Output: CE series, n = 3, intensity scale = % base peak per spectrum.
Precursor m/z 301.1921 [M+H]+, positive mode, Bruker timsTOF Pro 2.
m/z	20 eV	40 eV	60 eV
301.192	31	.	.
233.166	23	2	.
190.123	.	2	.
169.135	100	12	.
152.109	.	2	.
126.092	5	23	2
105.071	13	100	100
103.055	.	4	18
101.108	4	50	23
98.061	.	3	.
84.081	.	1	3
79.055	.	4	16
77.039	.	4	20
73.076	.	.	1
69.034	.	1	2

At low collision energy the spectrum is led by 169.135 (C9H17N2O+); at high energy, 105.071 (C8H9+) takes over.
1. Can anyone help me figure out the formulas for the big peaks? 233.166 C14H21N2O+; 169.135 C9H17N2O+; 126.092 C7H12NO+; 105.071 C8H9+; 103.055 C8H7+; 101.108 C5H13N2+; 79.055 C6H7+; 77.039 C6H5+
2. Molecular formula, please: C18H24N2O2
3. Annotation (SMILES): CC(C(=O)N1CCCN(C(=O)C2CC2)CC1)c1ccccc1
